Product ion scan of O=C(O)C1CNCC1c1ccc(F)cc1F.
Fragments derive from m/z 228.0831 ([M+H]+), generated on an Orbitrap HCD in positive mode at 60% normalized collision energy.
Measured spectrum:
55.0178/366  127.0354/999  133.0449/472  141.0511/125
151.0354/149  153.0383/167  153.0512/488  163.0555/124
164.0433/233  165.0512/174
